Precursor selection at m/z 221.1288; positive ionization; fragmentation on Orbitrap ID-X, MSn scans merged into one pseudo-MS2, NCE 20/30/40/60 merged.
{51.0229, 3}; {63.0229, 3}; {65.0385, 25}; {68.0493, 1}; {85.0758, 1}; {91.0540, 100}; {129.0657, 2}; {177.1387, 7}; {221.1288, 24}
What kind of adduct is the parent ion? [M+H]+
Formulas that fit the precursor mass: C12H16N2O2 (+1.6 ppm), C9H17FN2O3 (-3.6 ppm)
Chemical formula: C12H16N2O2
Give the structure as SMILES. O=C(NC1CCNC1)OCc1ccccc1
So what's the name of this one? (S)-3-N-Cbz-aminopyrrolidine
